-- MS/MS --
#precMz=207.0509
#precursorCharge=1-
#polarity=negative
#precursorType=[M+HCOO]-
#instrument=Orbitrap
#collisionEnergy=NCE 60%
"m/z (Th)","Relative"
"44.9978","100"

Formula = C6H10O5
Precursor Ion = C7H11O7-
Class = Organoheterocyclic compounds > Oxepanes
Smiles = OC1C(O)C(O)C2OC2C1O
Name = conduritol b epoxide
